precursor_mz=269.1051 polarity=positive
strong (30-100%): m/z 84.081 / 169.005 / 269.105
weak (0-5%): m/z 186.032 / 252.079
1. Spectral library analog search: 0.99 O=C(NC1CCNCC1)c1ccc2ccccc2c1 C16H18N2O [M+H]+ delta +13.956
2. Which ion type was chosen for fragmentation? [M+H]+
3. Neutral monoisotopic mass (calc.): 268.0979
4. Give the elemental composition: C13H17ClN2O2
5. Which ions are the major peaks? 169.005 C8H6ClO2+; 84.081 C5H10N+
6. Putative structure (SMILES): COc1cc(Cl)ccc1C(=O)NC1CCNCC1
7. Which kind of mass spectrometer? Orbitrap ID-X
8. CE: NCE 20
